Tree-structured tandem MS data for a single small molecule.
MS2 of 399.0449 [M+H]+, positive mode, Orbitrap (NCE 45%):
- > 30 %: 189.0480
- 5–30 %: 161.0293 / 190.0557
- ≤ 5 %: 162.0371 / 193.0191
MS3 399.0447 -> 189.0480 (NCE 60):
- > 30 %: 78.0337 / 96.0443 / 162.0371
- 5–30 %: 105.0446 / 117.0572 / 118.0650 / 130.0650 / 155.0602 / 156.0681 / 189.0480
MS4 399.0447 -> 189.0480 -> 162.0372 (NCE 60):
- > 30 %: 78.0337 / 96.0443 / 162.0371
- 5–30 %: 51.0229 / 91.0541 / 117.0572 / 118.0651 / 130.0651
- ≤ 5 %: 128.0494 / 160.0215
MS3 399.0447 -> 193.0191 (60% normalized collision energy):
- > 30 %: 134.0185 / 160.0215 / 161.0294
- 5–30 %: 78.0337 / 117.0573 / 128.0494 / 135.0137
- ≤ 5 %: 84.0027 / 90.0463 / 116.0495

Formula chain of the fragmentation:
C17H14F3N2O2S2+ -(C7H5F3O2S)-> C10H9N2S+ -(CHN)-> C9H8NS+
- Composition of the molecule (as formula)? C17H13F3N2O2S2
- Enter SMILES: O=S(=O)(NCc1ccnc(-c2ccsc2)c1)c1ccccc1C(F)(F)F
